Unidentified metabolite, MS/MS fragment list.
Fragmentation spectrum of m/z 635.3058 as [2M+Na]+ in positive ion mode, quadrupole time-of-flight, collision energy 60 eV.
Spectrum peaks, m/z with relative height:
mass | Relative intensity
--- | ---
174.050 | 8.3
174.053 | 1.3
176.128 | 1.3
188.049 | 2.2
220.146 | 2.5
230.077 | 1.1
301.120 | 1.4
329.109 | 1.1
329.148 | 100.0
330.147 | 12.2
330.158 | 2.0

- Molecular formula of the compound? C16H22N2O4
- SMILES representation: CCc1ccnc(C(=O)NCC(C(=O)O)C2CCOCC2)c1
